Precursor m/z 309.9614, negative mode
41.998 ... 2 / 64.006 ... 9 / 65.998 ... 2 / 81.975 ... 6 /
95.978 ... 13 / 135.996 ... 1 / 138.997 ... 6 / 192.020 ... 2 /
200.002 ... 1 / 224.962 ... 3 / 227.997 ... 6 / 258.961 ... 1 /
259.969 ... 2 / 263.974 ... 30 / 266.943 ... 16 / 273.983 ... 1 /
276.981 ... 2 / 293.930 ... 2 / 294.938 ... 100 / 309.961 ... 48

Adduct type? [M-H]-. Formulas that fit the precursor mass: C12H7Cl2N3OS (0.0 ppm), C9H10ClNO5S2 (-0.7 ppm), C8H6ClNO10 (+2.1 ppm), C8H2FN7O2S2 (-2.8 ppm), C9H5Cl2F2N3O3 (+3.5 ppm); 28 CHNOPSFCl formulas within 5 ppm. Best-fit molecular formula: C12H7Cl2N3OS. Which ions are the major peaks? 294.938 C11H3Cl2N3OS-, 263.974 C11H4Cl2N3O-, 227.997 C11H3ClN3O-. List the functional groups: nitrile; thioether; benzene ring; pyrimidine; aryl chloride. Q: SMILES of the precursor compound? CSc1nc(-c2ccc(Cl)cc2Cl)[nH]c(=O)c1C#N. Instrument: Orbitrap ID-X. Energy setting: NCE 45%.
